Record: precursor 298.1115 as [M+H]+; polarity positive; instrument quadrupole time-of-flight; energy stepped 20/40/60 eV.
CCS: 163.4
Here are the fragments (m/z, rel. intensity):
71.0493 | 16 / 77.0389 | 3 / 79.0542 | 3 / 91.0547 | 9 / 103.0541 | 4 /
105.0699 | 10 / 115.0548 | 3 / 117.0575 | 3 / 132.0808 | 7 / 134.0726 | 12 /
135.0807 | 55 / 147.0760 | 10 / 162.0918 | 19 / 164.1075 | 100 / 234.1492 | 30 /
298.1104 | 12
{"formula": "C14H19NO4S", "name": "7-methoxy-2-(oxolane-3-sulfonyl)-1,2,3,4-tetrahydroisoquinoline", "smiles": "COc1ccc2c(c1)CN(S(=O)(=O)C1CCOC1)CC2"}
